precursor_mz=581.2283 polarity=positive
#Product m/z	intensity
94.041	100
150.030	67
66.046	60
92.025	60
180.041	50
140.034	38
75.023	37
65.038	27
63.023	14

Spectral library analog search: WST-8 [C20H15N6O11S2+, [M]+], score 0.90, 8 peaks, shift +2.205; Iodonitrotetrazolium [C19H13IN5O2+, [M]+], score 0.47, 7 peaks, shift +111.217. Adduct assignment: [M+Na]+. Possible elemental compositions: C30H31FN6O4 (0.0 ppm), C41H34S (+1.7 ppm), C22H44ClN4O6PS (-3.0 ppm), C20H32ClF5N10O (+3.9 ppm); 231 CHNOPSFCl formulas within 5 ppm. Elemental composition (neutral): C30H31FN6O4. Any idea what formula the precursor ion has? C30H31FN6NaO4+. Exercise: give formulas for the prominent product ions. 75.023 C6H3+. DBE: 18. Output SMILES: COc1c(C)cc(NC(=O)c2nn(Cc3ccc(F)cc3)c3c2CN(C(=O)c2ccc[nH]2)CC3(C)C(N)=O)cc1C. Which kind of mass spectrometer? Orbitrap ID-X. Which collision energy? stepped or merged NCE 20/45/60.
